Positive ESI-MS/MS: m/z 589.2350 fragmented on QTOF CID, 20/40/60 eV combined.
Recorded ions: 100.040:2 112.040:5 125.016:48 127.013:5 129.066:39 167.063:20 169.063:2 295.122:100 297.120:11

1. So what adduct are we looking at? [2M+H]+
2. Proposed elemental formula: C15H19ClN2O2
3. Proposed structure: CC(C)C(NC(=O)C1CNC(=O)C1)c1ccccc1Cl
